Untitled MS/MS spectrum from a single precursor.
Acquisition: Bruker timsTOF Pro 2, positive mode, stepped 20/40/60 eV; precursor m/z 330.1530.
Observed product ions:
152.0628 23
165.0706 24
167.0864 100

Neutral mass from [M+H]+: 330.1530 - 1.0073 = 329.1457 Da.
Mass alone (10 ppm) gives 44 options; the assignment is C19H23NO2S, error +2.4 ppm, RDBE 9.
Taking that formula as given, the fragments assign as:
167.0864 C13H11+, loss of C6H13NO2S
165.0706 C13H9+, loss of C6H15NO2S
The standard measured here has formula C19H23NO2S and structure CS(=O)(=O)C1CCCN(C(c2ccccc2)c2ccccc2)C1.
